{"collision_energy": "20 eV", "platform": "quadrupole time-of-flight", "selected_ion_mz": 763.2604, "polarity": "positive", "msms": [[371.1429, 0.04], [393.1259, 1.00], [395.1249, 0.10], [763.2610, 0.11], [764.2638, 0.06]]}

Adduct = [2M+Na]+
Neutral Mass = 370.1351
Formula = C20H22N2O3S
